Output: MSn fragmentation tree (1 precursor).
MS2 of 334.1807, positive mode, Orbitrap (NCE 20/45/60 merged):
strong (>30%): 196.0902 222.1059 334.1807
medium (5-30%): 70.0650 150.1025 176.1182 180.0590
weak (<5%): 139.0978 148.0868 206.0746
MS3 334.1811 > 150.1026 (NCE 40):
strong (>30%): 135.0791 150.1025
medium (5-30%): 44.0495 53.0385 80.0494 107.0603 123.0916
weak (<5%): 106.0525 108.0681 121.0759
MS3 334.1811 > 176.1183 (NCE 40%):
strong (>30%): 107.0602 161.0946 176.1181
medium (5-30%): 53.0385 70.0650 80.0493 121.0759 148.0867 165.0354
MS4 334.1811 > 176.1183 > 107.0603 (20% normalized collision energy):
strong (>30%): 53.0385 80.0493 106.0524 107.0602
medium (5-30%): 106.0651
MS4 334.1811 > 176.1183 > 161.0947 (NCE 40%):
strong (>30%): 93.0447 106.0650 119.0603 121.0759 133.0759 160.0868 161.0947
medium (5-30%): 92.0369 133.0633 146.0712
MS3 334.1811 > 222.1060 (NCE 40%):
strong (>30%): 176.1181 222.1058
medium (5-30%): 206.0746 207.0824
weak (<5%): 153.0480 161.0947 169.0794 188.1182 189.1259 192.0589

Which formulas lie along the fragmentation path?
C15H24N7S+ -(C7H12N4S)-> C8H12N3+
C15H24N7S+ -(C5H10N4S)-> C10H14N3+ -(C4H7N)-> C6H7N2+
C15H24N7S+ -(C5H10N4S)-> C10H14N3+ -(CH3)-> C9H11N3+
C15H24N7S+ -(C4H8N4)-> C11H16N3S+
Q: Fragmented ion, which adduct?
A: [M+H]+
Q: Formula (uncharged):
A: C15H23N7S
Q: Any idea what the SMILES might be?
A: CCc1cc(N2CCN(CCn3nccn3)CC2)nc(SC)n1
